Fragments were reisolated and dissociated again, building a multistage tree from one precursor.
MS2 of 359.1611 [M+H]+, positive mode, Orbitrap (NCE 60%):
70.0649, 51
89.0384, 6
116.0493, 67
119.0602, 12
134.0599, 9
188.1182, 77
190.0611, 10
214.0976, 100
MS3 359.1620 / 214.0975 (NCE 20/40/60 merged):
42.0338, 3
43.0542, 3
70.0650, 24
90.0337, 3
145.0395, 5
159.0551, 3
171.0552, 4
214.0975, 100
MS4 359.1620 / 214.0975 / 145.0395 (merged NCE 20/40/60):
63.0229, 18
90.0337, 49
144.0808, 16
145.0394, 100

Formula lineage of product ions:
C20H19N6O+, minus C8H7N3 gives C12H12N3O+
MolecularFormula: C20H18N6O. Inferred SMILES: Cc1ncn(-c2ccc(NC(=O)c3cc(-c4ccccn4)n[nH]3)cc2)c1C.
